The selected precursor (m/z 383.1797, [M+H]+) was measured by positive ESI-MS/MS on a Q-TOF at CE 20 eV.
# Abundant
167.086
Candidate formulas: C16H25F3N2O5 (+2.3 ppm), C22H26N2O2S (+2.4 ppm), C16H31O8P (-8.5 ppm); 90 CHNOPSFCl formulas within 10 ppm
Neutral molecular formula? C22H26N2O2S
Precursor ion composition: C22H27N2O2S+
2D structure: O=C(CSC(c1ccccc1)c1ccccc1)NCCC(=O)N1CCCC1
